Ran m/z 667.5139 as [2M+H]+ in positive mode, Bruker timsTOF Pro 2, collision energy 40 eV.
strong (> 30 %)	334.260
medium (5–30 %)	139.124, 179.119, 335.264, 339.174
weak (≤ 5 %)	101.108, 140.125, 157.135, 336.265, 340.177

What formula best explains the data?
C18H31N5O
Canonical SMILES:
CCC(CC)n1ncc(C(=O)N2CC(N3CCN(C)CC3)C2)c1C
Record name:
1-methyl-4-{1-[5-methyl-1-(pentan-3-yl)-1H-pyrazole-4-carbonyl]azetidin-3-yl}piperazine
